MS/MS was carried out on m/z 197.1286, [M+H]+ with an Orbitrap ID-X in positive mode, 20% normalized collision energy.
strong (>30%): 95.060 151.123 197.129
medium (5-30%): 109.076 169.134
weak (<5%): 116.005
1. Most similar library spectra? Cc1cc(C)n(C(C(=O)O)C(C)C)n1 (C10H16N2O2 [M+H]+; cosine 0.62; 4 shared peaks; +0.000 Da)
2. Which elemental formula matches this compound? C10H16N2O2
3. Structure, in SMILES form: CC(C)(C)Cc1cn[nH]c1CC(=O)O
4. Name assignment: 2-[4-(2,2-dimethylpropyl)-1H-pyrazol-3-yl]acetic acid
